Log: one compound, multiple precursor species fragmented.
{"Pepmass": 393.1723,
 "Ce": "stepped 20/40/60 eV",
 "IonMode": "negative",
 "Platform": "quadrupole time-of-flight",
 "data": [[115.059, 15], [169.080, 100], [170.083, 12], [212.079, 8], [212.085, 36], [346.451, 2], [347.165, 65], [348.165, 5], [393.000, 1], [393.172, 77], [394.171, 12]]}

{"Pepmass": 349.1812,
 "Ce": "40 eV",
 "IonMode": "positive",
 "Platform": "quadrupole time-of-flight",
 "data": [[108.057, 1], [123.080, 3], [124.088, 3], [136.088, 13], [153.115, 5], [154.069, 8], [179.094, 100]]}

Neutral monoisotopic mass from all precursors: 348.1741 from 393.1723 as [M+HCOO]-, 348.1739 from 349.1812 as [M+H]+.
formula: C16H24N6OS
fragments: from the [M+H]+ precursor, 179.094 C8H11N4O+; 154.069 C8H12NS+; 153.115 C7H13N4+; 136.088 C7H10N3+; 124.088 C6H10N3+
smiles: CC(C)(C)c1nc(CNC(=O)NCCc2nnc3n2CCC3)cs1
